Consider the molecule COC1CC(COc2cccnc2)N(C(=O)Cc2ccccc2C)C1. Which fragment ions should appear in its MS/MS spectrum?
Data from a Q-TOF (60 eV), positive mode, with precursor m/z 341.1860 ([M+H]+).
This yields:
105.070 100
82.065 31
103.055 9
246.150 8
79.055 8
77.039 7
114.092 6
80.050 3
214.123 2
Collision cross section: 173.6
